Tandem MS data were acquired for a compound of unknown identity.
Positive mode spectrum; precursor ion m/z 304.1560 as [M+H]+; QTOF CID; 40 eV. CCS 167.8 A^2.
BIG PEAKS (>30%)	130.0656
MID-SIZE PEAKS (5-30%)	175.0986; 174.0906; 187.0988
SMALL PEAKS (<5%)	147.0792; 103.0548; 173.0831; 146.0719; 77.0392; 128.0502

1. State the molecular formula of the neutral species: C18H17N5
2. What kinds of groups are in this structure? aniline nitrogen; benzene ring; indole
3. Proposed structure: Cn1cnnc1-c1cccc(NCc2cccc3cc[nH]c23)c1
